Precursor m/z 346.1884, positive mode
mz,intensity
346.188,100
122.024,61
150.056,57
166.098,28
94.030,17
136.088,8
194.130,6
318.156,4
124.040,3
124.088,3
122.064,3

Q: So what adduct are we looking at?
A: [M+H]+
Q: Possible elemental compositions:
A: C9H25ClFN9O2 (+2.2 ppm), C17H23N5O3 (+3.0 ppm), C12H29FN3O5P (-5.1 ppm); 36 CHNOPSFCl formulas within 10 ppm
Q: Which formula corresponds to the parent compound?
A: C17H23N5O3
Q: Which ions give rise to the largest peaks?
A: 166.098 C8H12N3O+; 150.056 C8H8NO2+; 136.088 C7H10N3+; 122.024 C6H4NO2+; 94.030 C5H4NO+
Q: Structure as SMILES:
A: CCOc1ncccc1C(=O)N(C)CC1OCCC1c1nc(C)n[nH]1
Q: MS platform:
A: Bruker timsTOF Pro 2
Q: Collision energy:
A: stepped 20/40/60 eV
Q: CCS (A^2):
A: 181.7
